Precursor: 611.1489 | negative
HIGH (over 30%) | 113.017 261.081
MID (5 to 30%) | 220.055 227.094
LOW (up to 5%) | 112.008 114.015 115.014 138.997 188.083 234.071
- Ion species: [2M-H]-
- Monoisotopic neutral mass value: 306.0787
- Which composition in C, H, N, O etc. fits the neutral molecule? C13H14N4O3S
- Give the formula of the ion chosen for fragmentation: C26H27N8O6S2-
- Exercise: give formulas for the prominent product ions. 261.081 C12H13N4OS-; 113.017 C4H5N2S-
- Unsaturation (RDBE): 9
- Enter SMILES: O=C(O)c1csc(CNC(=O)c2cnn3c2CCCC3)n1
- Instrument: Bruker timsTOF Pro 2
- Which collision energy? 60 eV
- Collision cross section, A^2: 279.7
